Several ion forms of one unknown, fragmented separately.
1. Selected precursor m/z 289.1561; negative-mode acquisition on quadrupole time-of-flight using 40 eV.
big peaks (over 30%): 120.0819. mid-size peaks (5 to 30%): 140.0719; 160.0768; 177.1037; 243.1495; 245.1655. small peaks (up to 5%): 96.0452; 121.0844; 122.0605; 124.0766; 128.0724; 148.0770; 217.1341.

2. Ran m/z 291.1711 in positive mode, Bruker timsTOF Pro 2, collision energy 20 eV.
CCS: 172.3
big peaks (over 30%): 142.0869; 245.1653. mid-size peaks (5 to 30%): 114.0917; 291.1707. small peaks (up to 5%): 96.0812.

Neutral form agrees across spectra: 290.1634 from 289.1561 as [M-H]-, 290.1638 from 291.1711 as [M+H]+.
Chemical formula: C16H22N2O3. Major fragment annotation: from the [M+H]+ precursor, 245.1653 C15H21N2O+, 142.0869 C7H12NO2+, 114.0917 C6H12NO+. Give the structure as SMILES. Cc1cc(C)cc(NC(=O)CN2CCCC2(C)C(=O)O)c1.
